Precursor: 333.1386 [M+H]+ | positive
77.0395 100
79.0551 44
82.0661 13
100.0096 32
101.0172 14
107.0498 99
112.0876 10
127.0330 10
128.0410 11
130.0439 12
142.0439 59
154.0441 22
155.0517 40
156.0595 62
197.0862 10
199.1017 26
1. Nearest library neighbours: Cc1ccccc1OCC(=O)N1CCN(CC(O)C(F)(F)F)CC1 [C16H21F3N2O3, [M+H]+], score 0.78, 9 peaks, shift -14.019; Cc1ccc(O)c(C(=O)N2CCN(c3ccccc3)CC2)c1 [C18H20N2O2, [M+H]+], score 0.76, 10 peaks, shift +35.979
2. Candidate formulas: C8H22ClFN8OS (+1.0 ppm), C10H19F3N4O5 (+1.7 ppm), C16H20N4O2S (+1.9 ppm), C8H25ClN8S2 (-5.7 ppm), C11H20F4N4OS (+5.8 ppm); 65 CHNOPSFCl formulas within 10 ppm
3. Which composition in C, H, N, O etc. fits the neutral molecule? C16H20N4O2S
4. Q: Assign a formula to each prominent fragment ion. 156.0595 C6H10N3S+, 107.0498 C7H7O+, 77.0395 C6H5+
5. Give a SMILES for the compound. CCc1nsc(N2CCN(C(=O)COc3ccccc3)CC2)n1
6. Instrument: Bruker timsTOF Pro 2
7. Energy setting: 40 eV
8. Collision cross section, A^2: 172.4
